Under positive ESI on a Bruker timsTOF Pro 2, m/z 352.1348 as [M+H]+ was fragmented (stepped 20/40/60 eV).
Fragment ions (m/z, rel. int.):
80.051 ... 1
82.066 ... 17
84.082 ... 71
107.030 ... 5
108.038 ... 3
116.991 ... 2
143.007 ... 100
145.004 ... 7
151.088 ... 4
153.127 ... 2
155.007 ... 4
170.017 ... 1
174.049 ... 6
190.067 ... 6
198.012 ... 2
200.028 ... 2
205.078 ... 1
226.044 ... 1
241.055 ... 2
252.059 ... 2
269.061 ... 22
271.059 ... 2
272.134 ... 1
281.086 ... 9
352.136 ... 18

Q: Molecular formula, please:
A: C16H19ClFN5O
Q: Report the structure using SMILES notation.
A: CN(Cc1ccc(F)cc1Cl)C(=O)c1cn(C2CCNCC2)nn1
Q: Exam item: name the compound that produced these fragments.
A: N-[(2-chloro-4-fluorophenyl)methyl]-N-methyl-1-(piperidin-4-yl)-1H-1,2,3-triazole-4-carboxamide
